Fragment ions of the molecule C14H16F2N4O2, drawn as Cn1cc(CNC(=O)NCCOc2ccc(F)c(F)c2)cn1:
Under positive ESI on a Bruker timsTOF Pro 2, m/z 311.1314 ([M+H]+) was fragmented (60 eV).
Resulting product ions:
83.0605	126 = C4H7N2+
95.0608	1000 = C5H7N2+
96.0560	97 = C4H6N3+
110.0716	104 = C5H8N3+
138.0667	75 = C6H8N3O+
Ion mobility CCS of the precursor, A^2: 160.8
